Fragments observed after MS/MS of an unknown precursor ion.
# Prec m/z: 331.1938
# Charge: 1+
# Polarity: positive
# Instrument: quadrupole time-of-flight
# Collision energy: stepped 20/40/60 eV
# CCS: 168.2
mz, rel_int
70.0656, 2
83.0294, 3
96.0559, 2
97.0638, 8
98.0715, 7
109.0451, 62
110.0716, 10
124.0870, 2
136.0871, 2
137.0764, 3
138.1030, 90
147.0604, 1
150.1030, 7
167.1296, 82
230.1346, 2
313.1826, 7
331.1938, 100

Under [M+H]+, neutral M equals 331.1938 - 1.0073 = 330.1865 Da.
Formula: C18H23FN4O, +2.8 ppm, RDBE 9 (one of 28 candidates at 10 ppm).
My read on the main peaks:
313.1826 C18H22FN4+, loss of water (H2O)
167.1296 C8H15N4+, loss of C10H9FO
150.1030 C8H12N3+, loss of C10H12FNO
138.1030 C7H12N3+, loss of C11H12FNO
110.0716 C5H8N3+, loss of C13H16FNO
109.0451 C7H6F+, loss of C11H18N4O; fluorobenzyl
97.0638 C6H9O+, loss of C12H15FN4
The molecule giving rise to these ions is Fc1cccc(CC(C)C(=O)N2CCCC(c3nncn3C)C2)c1 (C18H23FN4O).
